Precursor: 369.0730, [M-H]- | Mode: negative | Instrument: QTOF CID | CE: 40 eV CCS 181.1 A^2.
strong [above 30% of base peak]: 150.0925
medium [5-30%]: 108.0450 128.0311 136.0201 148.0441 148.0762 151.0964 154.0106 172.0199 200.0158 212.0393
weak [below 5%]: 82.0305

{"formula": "C16H16F2N2O4S", "smiles": "O=C(Nc1cccc(F)c1F)c1ccc(S(=O)(=O)N2CCCCC2)o1", "name": "N-(2,3-difluorophenyl)-5-(piperidine-1-sulfonyl)furan-2-carboxamide"}
